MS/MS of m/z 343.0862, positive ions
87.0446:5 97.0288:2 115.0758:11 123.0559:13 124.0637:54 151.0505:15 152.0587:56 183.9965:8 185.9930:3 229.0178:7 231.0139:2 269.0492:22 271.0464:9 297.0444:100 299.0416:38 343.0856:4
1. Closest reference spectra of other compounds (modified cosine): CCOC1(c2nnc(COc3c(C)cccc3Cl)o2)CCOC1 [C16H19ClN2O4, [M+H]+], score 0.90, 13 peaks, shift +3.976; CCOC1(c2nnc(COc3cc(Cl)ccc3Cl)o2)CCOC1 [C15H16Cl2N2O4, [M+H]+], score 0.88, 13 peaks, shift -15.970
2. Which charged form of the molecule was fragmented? [M+H]+
3. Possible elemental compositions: C15H16ClFN2O4 (+1.9 ppm), C12H18F3N2O2PS (+3.1 ppm), C11H14F4N4O2S (+4.6 ppm), C12H22O7S2 (-5.2 ppm); 103 CHNOPSFCl formulas within 10 ppm
4. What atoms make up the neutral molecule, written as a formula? C15H16ClFN2O4
5. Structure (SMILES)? CCOC1(c2nnc(COc3ccc(F)cc3Cl)o2)CCOC1
6. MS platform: Bruker timsTOF Pro 2
7. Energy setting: 20 eV
8. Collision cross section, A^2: 173.8
